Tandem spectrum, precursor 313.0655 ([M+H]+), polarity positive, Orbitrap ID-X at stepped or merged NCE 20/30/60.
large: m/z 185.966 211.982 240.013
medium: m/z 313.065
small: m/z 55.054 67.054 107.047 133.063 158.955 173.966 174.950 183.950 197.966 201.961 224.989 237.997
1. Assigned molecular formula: C12H17BrN4O
2. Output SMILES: CC(=O)N(C)C1CCN(c2ncc(Br)cn2)CC1
3. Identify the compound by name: N-[1-(5-bromopyrimidin-2-yl)piperidin-4-yl]-N-methylacetamide
